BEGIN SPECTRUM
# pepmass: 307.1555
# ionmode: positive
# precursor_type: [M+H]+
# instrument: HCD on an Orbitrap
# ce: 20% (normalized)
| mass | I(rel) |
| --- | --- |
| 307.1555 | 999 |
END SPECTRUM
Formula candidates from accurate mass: C18H18N4O (+0.5 ppm), C10H19F5N4O (+1.0 ppm), C8H16F2N10O (+1.8 ppm); 14 CHNOPSFCl formulas within 5 ppm. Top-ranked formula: C18H18N4O. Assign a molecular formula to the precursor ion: C18H19N4O+.
